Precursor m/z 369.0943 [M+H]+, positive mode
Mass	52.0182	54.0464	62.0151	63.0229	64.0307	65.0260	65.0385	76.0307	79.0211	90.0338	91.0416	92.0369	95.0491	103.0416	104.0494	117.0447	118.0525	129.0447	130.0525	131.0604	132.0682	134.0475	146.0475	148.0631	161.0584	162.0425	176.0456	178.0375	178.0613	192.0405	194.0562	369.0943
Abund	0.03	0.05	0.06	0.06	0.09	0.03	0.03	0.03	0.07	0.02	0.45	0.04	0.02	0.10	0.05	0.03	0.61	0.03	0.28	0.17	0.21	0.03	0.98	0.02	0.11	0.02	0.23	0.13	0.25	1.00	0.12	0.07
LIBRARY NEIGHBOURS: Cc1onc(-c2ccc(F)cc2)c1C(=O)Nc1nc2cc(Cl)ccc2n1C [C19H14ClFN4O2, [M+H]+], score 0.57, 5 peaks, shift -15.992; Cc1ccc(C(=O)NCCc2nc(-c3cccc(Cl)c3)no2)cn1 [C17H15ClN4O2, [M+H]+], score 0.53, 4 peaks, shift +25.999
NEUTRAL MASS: 368.0869
CANDIDATE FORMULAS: C16H12N6O5 (+0.3 ppm), C10H17ClF4N4O4 (-1.1 ppm), C15H16F4O6 (-3.5 ppm), C11H22ClFO10 (-4.2 ppm); 75 CHNOPSFCl formulas within 5 ppm
FORMULA: C16H12N6O5
PRECURSOR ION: C16H13N6O5+
CLASS: Organoheterocyclic compounds > Benzimidazoles
GROUPS: nitro, benzene ring, imidazole
SMILES: [O-][N+](=O)c1ccc2nc(COCc3nc4ccc([N+](=O)[O-])cc4[nH]3)[nH]c2c1
INSTRUMENT: Orbitrap ID-X, MSn scans merged into one pseudo-MS2
COLLISION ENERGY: merged NCE 20/30/40/60
